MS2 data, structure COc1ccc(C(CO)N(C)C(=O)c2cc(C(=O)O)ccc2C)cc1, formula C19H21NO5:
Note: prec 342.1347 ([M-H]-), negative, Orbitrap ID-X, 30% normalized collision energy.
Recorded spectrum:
- tall, >30%: 134.0606 / 148.0762 / 238.1230 / 268.1331 / 312.1235
- medium, 5-30%: 91.0547 / 119.0497 / 161.0477 / 176.0711 / 196.0888 / 211.1118 / 238.0866 / 253.1100 / 342.1358
